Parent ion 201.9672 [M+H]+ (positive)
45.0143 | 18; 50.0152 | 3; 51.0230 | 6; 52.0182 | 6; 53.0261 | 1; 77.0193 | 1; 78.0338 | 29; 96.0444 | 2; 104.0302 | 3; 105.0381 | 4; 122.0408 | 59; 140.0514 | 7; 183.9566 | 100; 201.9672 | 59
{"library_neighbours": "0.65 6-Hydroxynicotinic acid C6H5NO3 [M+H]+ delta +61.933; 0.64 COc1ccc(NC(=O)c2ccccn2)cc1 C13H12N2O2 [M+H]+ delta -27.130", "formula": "C5H5BBrNO2", "fragments": "183.9566 C5H4BBrNO+; 122.0408 C5H5BNO2+; 105.0381 C5H4BNO+; 104.0302 C5H3BNO+; 78.0338 C5H4N+; 45.0143 BH2O2+", "neutral_losses": "H2O (water) to 183.9566, BrH (hydrogen bromide) to 122.0408", "smiles": "OB(O)c1ccc(Br)nc1", "instrument": "Orbitrap ID-X, MSn scans merged into one pseudo-MS2", "collision_energy": "merged NCE 20/40/45/60"}
